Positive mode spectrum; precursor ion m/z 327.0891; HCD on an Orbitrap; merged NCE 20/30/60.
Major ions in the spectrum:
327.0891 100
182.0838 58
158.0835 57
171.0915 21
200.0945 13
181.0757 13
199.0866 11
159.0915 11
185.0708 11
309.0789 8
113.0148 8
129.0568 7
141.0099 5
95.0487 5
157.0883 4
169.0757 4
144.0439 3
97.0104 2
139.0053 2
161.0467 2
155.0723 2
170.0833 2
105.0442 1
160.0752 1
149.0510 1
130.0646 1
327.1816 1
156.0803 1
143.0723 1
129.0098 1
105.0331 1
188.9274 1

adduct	[M+H]+
formula	C18H15ClN2O2
smiles	Cc1ccc2cccc(NC(=O)COc3ccccc3Cl)c2n1
